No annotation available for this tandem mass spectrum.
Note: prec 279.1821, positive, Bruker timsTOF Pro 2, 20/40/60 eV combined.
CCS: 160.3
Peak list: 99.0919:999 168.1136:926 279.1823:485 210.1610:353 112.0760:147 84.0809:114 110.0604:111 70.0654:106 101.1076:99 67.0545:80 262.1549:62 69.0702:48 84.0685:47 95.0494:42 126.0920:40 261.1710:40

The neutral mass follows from [M+H]+ as 279.1821 - 1.0073 = 278.1748 Da.
Even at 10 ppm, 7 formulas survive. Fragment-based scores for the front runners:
C14H22N4O2 +2.0 ppm, 100%
C11H23FN4O3 -2.1 ppm, 55%
C12H27N2O3P -4.0 ppm, 95%
C14H22N4O2 accounts for the largest share of fragment intensity and is selected (+2.0 ppm, RDBE 6).
Sub-formulas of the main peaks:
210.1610 C11H20N3O+, loss of C3H3NO
168.1136 C8H14N3O+, loss of C6H9NO
112.0760 C6H10NO+, loss of C8H13N3O
110.0604 C6H8NO+, loss of C8H15N3O
101.1076 C5H13N2+, loss of C9H10N2O2
99.0919 C5H11N2+, loss of C9H12N2O2
84.0809 C5H10N+, loss of C9H13N3O2
70.0654 C4H8N+, loss of C10H15N3O2
67.0545 C5H7+, loss of C9H16N4O2
Verdict: 2-{4-[(1,2-oxazol-3-yl)methyl]piperazine-1-carbonyl}cyclopentan-1-amine, formula C14H22N4O2, SMILES NC1CCCC1C(=O)N1CCN(Cc2ccon2)CC1.
